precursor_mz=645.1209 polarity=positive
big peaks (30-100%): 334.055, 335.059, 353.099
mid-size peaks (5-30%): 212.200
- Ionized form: [2M+Na]+
- Candidate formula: C13H14ClN3O4
- What's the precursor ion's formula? C26H28Cl2N6NaO8+
- Instrument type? Bruker timsTOF Pro 2
- CE: 40 eV
- CCS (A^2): 235.0
